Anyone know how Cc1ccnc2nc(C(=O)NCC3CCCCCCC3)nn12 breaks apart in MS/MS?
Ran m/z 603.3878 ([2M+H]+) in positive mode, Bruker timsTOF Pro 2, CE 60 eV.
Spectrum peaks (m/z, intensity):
strong (>30%): 302.1973 178.0735
medium (5-30%): 161.0466 160.0631
weak (<5%): 135.0658
